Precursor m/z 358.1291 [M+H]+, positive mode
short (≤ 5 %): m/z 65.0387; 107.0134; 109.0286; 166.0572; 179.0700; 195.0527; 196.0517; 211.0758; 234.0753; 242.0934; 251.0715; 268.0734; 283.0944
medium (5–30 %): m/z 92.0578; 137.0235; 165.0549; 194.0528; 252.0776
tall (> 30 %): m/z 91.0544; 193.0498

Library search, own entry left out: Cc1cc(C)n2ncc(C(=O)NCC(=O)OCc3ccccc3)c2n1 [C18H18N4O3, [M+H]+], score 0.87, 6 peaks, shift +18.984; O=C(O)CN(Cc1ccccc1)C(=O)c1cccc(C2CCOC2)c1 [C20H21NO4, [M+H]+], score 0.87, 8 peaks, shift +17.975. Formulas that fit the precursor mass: C19H19NO6 (+1.6 ppm), C9H20ClF4N5O3 (+7.7 ppm), C13H24ClNO8 (+7.8 ppm); 76 CHNOPSFCl formulas within 10 ppm. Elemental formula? C19H19NO6. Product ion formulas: 193.0498 C10H9O4+, 165.0549 C9H9O3+, 91.0544 C7H7+. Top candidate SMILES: c1(C(=O)NCC(=O)OCc2ccccc2)cc(OC)c2c(c1)OCCO2. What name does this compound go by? benzyl 2-[(8-methoxy-2,3-dihydro-1,4-benzodioxin-6-yl)formamido]acetate. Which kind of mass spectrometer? Bruker timsTOF Pro 2. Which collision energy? 40 eV. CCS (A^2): 191.6.
